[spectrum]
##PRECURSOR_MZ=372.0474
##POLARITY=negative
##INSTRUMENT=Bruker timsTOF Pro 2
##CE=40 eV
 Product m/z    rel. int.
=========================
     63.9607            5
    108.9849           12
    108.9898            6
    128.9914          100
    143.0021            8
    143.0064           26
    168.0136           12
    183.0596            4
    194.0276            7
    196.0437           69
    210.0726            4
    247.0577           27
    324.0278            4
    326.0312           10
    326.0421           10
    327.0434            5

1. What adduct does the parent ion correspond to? [M+HCOO]-
2. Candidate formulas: C15H15ClFNO2S (-1.2 ppm), C10H18ClN3O3S2 (+4.2 ppm), C9H10F4N5O2P (-5.0 ppm); 88 CHNOPSFCl formulas within 10 ppm
3. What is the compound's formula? C15H15ClFNO2S
4. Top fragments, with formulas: 128.9914 C6H3ClF-, 108.9849 C6H2Cl-
5. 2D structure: Cc1ccc(NCc2ccc(Cl)c(F)c2)cc1S(C)(=O)=O
